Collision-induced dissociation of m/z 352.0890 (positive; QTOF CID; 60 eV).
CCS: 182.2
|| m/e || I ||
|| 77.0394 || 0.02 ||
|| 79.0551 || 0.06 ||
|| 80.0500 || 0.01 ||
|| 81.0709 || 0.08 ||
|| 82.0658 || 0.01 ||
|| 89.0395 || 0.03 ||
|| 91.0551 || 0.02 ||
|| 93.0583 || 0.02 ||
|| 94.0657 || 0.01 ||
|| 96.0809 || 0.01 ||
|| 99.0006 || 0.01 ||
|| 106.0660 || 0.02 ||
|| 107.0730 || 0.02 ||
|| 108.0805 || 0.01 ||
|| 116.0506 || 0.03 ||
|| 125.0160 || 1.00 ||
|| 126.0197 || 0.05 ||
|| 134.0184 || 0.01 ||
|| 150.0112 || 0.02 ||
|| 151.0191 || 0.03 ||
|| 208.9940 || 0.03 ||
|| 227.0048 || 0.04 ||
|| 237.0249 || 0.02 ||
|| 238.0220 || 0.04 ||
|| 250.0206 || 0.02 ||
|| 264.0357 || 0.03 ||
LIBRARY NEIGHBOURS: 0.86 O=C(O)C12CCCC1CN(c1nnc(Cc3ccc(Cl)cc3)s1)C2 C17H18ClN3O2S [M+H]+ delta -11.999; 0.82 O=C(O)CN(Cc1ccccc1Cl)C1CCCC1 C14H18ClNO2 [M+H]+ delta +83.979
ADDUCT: [M+H]+
FORMULA: C16H18ClN3O2S
GROUPS: carboxylic acid; benzene ring; piperidine; aryl chloride
SMILES: CC1CC(C(=O)O)CN(c2nnc(Cc3ccc(Cl)cc3)s2)C1
NAME: 1-{5-[(4-chlorophenyl)methyl]-1,3,4-thiadiazol-2-yl}-5-methylpiperidine-3-carboxylic acid
